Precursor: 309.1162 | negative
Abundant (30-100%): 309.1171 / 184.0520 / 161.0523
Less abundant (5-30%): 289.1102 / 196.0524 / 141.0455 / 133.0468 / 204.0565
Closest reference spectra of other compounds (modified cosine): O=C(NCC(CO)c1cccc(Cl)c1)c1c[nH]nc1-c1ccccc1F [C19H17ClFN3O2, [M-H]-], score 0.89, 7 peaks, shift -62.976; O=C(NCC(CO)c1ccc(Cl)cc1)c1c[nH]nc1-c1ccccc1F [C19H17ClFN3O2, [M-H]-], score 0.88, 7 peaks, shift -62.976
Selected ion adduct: [M-H]-
Anyone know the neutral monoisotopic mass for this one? 310.1230
What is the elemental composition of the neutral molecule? C17H15FN4O
Write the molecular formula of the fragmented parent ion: C17H14FN4O-
What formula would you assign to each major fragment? 289.1102 C17H13N4O-, 196.0524 C11H6N3O-, 184.0520 C10H6N3O-, 161.0523 C9H6FN2-, 141.0455 C9H5N2-
Determine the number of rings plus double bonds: 12
What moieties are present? amide, benzene ring, pyridine, pyrazole, aryl fluoride
What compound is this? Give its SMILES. O=C(NCCc1cccnc1)c1c[nH]nc1-c1ccccc1F
What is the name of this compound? 3-(2-fluorophenyl)-N-[2-(pyridin-3-yl)ethyl]-1H-pyrazole-4-carboxamide
MS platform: Bruker timsTOF Pro 2
Energy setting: stepped 20/40/60 eV
CCS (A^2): 174.4
